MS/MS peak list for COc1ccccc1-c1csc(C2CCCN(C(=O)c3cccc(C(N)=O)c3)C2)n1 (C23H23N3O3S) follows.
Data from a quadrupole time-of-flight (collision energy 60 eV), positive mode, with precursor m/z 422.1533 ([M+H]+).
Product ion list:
92.050 522 C6H6N+
103.018 390 C7H3O+
120.045 519 C7H6NO+
133.029 227 C8H5O2+
148.040 999 C8H6NO2+
150.014 233
242.064 450 C14H12NOS+
243.070 255 C14H13NOS+
